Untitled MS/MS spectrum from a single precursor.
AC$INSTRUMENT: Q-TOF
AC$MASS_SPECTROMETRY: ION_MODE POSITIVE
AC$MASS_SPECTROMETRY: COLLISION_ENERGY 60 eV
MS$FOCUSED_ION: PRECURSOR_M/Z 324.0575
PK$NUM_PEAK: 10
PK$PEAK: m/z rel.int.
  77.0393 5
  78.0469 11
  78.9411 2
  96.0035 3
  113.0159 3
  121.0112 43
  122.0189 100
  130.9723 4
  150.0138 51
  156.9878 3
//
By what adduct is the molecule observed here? [M+H]+. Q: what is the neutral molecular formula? C14H14ClN3O2S. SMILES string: O=C(NCc1nc(C2CC2)no1)C1CC1c1ccc(Cl)s1.
